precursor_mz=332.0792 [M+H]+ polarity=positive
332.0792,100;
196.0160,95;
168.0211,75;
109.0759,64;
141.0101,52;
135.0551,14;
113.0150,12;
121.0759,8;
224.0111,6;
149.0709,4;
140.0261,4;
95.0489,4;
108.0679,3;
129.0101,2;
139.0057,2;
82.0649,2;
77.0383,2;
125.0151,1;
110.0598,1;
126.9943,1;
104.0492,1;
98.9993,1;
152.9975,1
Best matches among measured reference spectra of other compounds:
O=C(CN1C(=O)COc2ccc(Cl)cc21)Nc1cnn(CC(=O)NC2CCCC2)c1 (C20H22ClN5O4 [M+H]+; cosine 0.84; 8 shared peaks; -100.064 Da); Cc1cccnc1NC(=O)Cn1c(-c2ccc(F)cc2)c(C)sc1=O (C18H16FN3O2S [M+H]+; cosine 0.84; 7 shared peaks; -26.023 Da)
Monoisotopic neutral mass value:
331.0724
Determine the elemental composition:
C16H14ClN3O3
Parent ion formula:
C16H15ClN3O3+
Determine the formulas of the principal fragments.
196.0160 C9H7ClNO2+; 168.0211 C8H7ClNO+; 141.0101 C7H6ClO+; 135.0551 C7H7N2O+; 109.0759 C6H9N2+
Top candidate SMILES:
Cc1ccncc1NC(=O)CN1C(=O)COc2ccc(Cl)cc21
Which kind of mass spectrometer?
Orbitrap ID-X
Which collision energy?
NCE 20/30/60 merged
